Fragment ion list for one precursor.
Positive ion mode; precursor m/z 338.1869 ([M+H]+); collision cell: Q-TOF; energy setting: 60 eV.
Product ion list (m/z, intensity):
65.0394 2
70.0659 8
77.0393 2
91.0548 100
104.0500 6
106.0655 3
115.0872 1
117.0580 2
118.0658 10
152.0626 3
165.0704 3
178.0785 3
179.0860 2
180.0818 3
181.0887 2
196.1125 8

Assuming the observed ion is [M+H]+, M is 338.1869 - 1.0073 = 337.1796 Da.
Elemental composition C20H23N3O2 (+1.8 ppm, RDBE 11), picked from 29 formulas within 10 ppm.
How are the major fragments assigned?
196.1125 C14H14N+, loss of C6H10N2O2
118.0658 C8H8N+, loss of C12H16N2O2
106.0655 C7H8N+, loss of C13H16N2O2
104.0500 C7H6N+, loss of C13H18N2O2
91.0548 C7H7+, loss of C13H17N3O2; benzyl/tropylium
70.0659 C4H8N+, loss of C16H16N2O2
Structure: c1ccccc1N(CC(=O)NC1CCCNC1=O)Cc1ccccc1 (C20H23N3O2).
